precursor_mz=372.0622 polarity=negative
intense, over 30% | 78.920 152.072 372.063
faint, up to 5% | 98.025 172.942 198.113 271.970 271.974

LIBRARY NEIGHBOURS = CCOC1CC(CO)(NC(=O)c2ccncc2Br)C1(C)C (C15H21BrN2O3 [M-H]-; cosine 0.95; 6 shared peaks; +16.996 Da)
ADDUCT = [M-H]-
FORMULA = C16H21BrFNO3
FRAGMENTS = 198.113 C10H16NO3-, 152.072 C8H10NO2-, 78.920 Br-
SMILES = C1(C)(C)C(OCC)CC1(CO)NC(=O)c1cc(F)ccc1Br
INSTRUMENT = Bruker timsTOF Pro 2
COLLISION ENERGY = 20/40/60 eV combined
CCS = 177.4
